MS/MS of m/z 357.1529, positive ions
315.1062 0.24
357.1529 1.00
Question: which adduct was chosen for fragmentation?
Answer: [M+H]+
Question: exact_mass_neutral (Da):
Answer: 356.1460
Question: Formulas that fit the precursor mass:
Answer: C15H30Cl2N2OS (+0.1 ppm), C21H22ClFN2 (+0.2 ppm), C16H19F3N4O2 (-1.1 ppm), C8H21ClF4N8O (-1.9 ppm), C11H25FN6O2S2 (-2.3 ppm); 38 CHNOPSFCl formulas within 5 ppm
Question: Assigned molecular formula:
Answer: C16H19F3N4O2
Question: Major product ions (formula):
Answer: 315.1062 C13H14F3N4O2+
Question: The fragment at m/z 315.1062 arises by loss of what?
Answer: C3H6
Question: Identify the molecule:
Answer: Ketohexokinase inhibitor 1
Question: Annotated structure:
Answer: C12CN(c3cc(C(F)(F)F)nc(N4CCC4C)n3)CC1C2CC(=O)O
Question: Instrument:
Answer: Orbitrap ID-X
Question: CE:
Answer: 20% (normalized)
